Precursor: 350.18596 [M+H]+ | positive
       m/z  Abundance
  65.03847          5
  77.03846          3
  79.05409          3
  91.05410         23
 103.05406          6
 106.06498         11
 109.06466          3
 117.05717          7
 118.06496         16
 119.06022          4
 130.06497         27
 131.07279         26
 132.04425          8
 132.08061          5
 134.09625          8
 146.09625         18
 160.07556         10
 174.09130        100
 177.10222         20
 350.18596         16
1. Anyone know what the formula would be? C21H23N3O2
2. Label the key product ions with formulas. 177.10222 C10H13N2O+, 174.09130 C11H12NO+, 146.09625 C10H12N+, 131.07279 C9H9N+, 130.06497 C9H8N+, 118.06496 C8H8N+, 106.06498 C7H8N+, 91.05410 C7H7+
3. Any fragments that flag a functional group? 91.05410 = benzyl/tropylium
4. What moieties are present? lactam; urea; benzene ring
5. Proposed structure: Cc1ccc(N2CC(NC(=O)N3CCCc4ccccc43)CC2=O)cc1
6. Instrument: Orbitrap ID-X, MSn scans merged into one pseudo-MS2
7. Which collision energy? NCE 20/30/40/60 merged
